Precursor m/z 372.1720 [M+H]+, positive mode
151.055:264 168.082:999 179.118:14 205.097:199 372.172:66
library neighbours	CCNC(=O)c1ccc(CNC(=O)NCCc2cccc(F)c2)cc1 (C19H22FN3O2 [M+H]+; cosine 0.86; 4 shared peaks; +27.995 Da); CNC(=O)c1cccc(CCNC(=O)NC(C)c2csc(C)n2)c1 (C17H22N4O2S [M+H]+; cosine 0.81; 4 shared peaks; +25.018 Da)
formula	C20H22FN3O3
name	N-(4-{[(6-fluoro-3,4-dihydro-2H-1-benzopyran-3-yl)carbamoyl]amino}-2,6-dimethylphenyl)acetamide
smiles	CC(=O)Nc1c(C)cc(NC(=O)NC2COc3ccc(F)cc3C2)cc1C
instrument	Orbitrap ID-X
collision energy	NCE 20%
